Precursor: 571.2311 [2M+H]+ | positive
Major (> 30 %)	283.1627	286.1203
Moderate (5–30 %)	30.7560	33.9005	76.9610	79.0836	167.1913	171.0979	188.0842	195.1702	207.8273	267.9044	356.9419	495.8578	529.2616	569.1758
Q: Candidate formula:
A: C15H15N3O3
Q: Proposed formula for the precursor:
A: C30H31N6O6+
Q: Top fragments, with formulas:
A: 286.1203 C15H16N3O3+
Q: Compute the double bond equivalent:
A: 10
Q: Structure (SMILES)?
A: NC(=O)C1COCCN1C(=O)c1ccc2ncccc2c1
Q: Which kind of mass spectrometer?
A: Bruker timsTOF Pro 2
Q: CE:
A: 20/40/60 eV combined
Q: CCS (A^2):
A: 248.1
